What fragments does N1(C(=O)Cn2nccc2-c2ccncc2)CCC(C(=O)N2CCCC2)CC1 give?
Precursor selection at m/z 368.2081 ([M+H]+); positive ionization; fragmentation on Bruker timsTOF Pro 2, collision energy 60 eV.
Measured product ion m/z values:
Weak (0-5%): [186.0668 [C10H8N3O+], 166.1235 [C10H16NO+], 118.0530 [C7H6N2+], 112.0762 [C6H10NO+], 104.0499 [C7H6N+], 84.0816 [C5H10N+], 72.0818 [C4H10N+]]
Medium (5-30%): [157.0639, 131.0609, 96.0813 [C6H10N+], 82.0659 [C5H8N+]]
Strong (30-100%): [158.0718 [C9H8N3+]]
